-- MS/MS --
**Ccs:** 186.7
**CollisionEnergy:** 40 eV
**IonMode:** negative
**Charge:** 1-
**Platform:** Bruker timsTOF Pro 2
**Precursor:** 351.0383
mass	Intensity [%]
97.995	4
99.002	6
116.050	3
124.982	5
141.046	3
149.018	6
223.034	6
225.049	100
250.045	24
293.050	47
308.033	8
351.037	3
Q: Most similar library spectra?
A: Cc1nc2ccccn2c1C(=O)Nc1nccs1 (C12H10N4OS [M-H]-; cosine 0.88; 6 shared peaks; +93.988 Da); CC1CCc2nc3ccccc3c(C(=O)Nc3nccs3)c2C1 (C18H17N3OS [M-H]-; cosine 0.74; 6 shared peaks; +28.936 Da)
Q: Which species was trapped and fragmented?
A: [M-H]-
Q: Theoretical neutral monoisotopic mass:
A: 352.0453
Q: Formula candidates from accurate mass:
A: C17H12N4OS2 (+0.9 ppm), C14H19ClFO3PS (-2.6 ppm), C17H6F6N2 (+5.8 ppm); 143 CHNOPSFCl formulas within 10 ppm
Q: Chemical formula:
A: C17H12N4OS2
Q: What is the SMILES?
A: O=C(Nc1nccs1)c1cn(-c2ccccc2)nc1-c1cccs1
